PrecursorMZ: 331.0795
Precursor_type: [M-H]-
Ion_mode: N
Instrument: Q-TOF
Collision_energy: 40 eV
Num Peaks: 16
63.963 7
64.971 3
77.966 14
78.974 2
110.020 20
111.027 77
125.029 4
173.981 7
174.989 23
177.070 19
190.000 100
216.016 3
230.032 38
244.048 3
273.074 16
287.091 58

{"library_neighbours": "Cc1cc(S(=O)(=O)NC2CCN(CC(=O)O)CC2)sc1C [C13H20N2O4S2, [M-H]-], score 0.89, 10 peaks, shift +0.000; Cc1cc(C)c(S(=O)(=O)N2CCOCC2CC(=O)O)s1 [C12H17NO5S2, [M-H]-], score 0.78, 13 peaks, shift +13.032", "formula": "C13H20N2O4S2", "precursor_ion": "C13H19N2O4S2-", "fragments": "287.091 C12H19N2O2S2-; 230.032 C9H12NO2S2-; 190.000 C6H8NO2S2-; 174.989 C6H7O2S2-; 111.027 C6H7S-", "neutral_losses": "CO2 (carbon dioxide) to 287.091", "rdbe": "5", "smiles": "Cc1cc(C)c(S(=O)(=O)NC2CCN(CC(=O)O)CC2)s1"}
